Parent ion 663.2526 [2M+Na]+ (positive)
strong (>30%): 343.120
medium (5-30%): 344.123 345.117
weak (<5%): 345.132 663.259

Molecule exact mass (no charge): 320.1307
Assigned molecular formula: C15H20N4O2S
Q: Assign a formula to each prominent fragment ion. 343.120 C15H20N4NaO2S+
Unsaturation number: 8
Instrument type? Bruker timsTOF Pro 2
Collision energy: 20 eV
CCS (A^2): 251.9
